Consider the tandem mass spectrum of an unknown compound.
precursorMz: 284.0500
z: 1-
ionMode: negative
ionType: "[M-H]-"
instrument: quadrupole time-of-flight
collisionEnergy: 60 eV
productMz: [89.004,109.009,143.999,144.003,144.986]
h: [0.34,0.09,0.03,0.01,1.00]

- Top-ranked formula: C13H13ClFNO3
- Structure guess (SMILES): O=C(COc1ccc(Cl)c(F)c1)NC1C2COCC21
